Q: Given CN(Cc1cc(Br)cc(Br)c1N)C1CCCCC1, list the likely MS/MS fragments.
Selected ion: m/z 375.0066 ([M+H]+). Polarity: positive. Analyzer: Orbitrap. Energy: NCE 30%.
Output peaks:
TALL | 261.8857 [C7H6Br2N+], 114.1272 [C7H16N+]
